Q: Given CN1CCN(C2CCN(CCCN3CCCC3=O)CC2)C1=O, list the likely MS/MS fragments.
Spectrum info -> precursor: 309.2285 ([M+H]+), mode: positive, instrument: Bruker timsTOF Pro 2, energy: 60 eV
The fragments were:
s (30-100%) | 98.060, 126.092
m (5-30%) | 69.034, 70.065
w (0-5%) | 68.050, 80.049, 139.088
Collision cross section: 173.2
